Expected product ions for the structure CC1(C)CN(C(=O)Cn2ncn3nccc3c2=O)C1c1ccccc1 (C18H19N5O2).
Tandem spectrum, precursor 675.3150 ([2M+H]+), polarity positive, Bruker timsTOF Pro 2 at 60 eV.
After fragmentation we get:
data = [
    (177.041, 61),
    (162.128, 3),
    (150.043, 2),
    (149.046, 100),
    (145.102, 16),
    (117.070, 4),
    (105.071, 4)
]
